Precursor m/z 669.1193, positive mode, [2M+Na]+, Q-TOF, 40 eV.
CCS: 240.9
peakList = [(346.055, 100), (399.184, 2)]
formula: C12H15F2NO5S
